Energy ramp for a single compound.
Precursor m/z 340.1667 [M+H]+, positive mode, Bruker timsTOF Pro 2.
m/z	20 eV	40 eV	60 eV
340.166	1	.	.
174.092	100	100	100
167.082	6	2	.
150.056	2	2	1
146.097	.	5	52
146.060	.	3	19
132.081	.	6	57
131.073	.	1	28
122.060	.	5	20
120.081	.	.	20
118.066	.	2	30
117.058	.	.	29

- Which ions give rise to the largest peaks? 174.092 C11H12NO+, 146.097 C10H12N+, 146.060 C9H8NO+, 132.081 C9H10N+, 131.073 C9H9N+, 122.060 C7H8NO+, 120.081 C8H10N+, 118.066 C8H8N+
- Which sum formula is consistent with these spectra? C19H21N3O3
- Structure, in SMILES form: COc1cccc(CC(=O)NC(C)c2ccc3c(c2)CCC(=O)N3)n1
